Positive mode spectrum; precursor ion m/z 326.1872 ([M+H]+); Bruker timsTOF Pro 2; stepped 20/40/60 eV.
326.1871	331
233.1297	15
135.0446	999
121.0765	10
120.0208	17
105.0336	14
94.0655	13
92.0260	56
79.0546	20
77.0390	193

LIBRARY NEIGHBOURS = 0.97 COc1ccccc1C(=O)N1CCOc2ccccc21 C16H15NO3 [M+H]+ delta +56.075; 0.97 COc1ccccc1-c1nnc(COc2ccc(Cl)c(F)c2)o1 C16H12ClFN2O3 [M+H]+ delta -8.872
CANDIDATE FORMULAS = C19H23N3O2 (+2.8 ppm), C11H28ClN7S (-5.0 ppm), C15H29ClFNO3 (-6.4 ppm), C12H20FN9O (+7.5 ppm); 27 CHNOPSFCl formulas within 10 ppm
FORMULA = C19H23N3O2
FRAGMENTS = 135.0446 C8H7O2+; 77.0390 C6H5+
SMILES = COc1ccccc1C(=O)N(Cc1cccnc1)CC1CCNC1
